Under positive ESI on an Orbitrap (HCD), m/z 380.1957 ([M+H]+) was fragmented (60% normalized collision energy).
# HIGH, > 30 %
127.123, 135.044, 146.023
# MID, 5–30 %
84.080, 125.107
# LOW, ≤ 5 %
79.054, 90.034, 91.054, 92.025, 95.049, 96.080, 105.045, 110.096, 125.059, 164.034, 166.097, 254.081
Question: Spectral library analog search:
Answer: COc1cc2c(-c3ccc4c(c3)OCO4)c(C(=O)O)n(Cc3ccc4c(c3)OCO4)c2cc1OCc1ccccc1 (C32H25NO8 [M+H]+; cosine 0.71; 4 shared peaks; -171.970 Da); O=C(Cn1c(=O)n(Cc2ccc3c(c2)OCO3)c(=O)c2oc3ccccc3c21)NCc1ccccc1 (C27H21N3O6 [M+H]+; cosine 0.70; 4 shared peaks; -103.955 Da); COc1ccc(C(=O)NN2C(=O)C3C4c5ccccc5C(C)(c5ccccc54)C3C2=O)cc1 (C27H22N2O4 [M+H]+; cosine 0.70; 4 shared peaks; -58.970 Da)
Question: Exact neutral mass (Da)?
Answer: 379.1896
Question: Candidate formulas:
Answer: C17H34ClN3S2 (+0.4 ppm), C22H25N3O3 (-3.1 ppm), C20H24F3N3O (+3.4 ppm), C16H30ClF4NO2 (-4.5 ppm), C15H25N9OS (-4.9 ppm); 29 CHNOPSFCl formulas within 5 ppm
Question: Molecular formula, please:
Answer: C22H25N3O3
Question: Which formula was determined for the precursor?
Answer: C22H26N3O3+
Question: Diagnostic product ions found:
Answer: 135.044 = methylenedioxybenzyl or methoxybenzoyl
Question: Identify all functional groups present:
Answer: amide; methoxy; tertiary amine; benzene ring; piperazine; pyrrolidine
Question: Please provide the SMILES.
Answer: COc1ccc(C(=O)Nc2ccccc2C(=O)N2CCN3CCCC3C2)cc1
